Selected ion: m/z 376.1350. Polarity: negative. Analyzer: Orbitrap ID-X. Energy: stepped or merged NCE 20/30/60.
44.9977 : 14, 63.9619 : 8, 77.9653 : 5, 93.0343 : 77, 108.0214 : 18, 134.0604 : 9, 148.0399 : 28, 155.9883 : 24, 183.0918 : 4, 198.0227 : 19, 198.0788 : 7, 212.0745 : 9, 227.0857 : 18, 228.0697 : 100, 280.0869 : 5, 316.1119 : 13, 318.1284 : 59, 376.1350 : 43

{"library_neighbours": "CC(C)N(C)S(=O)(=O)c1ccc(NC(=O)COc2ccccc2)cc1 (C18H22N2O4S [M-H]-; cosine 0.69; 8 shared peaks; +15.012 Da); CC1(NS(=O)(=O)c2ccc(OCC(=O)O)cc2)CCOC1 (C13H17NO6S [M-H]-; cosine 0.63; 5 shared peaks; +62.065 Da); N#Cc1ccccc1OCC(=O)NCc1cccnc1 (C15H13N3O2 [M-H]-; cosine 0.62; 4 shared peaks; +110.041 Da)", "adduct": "[M-H]-", "neutral_mass": "377.1409", "formula": "C18H23N3O4S", "precursor_ion": "C18H22N3O4S-", "fragments": "318.1284 C16H20N3O2S-, 316.1119 C16H18N3O2S-, 228.0697 C10H14NO3S-, 227.0857 C10H15N2O2S-, 212.0745 C10H14NO2S-, 198.0227 C8H8NO3S-, 148.0399 C8H6NO2-, 93.0343 C6H5O-", "name": "2-[4-(butan-2-ylsulfamoyl)phenoxy]-N-(pyridin-4-ylmethyl)acetamide", "smiles": "CCC(C)NS(=O)(=O)c1ccc(OCC(=O)NCc2ccncc2)cc1"}
